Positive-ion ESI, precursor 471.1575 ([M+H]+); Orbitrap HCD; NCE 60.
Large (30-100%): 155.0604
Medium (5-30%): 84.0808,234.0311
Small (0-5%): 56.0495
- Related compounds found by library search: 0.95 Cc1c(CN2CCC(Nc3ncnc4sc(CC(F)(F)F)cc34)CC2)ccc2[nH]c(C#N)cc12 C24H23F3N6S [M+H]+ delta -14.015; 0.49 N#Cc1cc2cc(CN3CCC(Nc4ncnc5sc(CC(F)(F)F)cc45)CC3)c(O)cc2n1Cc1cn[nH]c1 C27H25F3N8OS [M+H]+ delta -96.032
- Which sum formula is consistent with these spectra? C23H21F3N6S
- Number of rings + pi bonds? 15
- Putative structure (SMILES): N#Cc1cc2cc(CN3CCC(Nc4ncnc5sc(CC(F)(F)F)cc45)CC3)ccc2[nH]1
